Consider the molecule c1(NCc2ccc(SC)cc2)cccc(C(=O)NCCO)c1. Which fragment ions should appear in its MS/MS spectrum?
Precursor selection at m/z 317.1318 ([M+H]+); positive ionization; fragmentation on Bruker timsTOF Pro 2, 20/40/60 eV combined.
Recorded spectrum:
121.0111 38 C7H5S+
122.0189 163 C7H6S+
137.0426 999 C8H9S+
139.0390 62
256.0798 666 C15H14NOS+
258.0783 48
317.1313 29 C17H21N2O2S+
CCS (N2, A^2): 171.8
